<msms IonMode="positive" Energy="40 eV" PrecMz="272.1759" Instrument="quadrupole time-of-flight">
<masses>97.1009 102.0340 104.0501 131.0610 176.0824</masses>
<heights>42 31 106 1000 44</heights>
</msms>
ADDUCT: [M+H]+
FRAGMENTS: 176.0824 C9H10N3O+, 131.0610 C8H7N2+, 104.0501 C7H6N+
FORMULA: C16H21N3O
GROUPS: amide; aniline nitrogen; nitrile; benzene ring
SMILES: CC1CCCC(NC(=O)CNc2ccc(C#N)cc2)C1
